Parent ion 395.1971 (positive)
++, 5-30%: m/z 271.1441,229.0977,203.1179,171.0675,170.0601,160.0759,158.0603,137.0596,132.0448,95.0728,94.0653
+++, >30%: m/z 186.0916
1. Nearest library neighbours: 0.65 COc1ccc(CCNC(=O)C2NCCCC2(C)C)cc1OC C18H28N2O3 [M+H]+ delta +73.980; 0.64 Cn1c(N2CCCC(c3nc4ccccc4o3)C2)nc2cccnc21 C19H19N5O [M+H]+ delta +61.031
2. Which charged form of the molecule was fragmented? [M+H]+
3. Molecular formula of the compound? C23H26N2O4
4. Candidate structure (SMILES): COc1ccc(OCCCC(=O)N2CCC(c3nc4ccccc4o3)CC2)cc1
5. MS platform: Bruker timsTOF Pro 2
6. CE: 60 eV
7. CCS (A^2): 202.1
